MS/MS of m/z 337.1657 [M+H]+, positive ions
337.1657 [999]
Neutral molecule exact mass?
336.1586
Which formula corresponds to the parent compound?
C19H20N4O2
MS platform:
Orbitrap ID-X
Energy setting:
NCE 20%
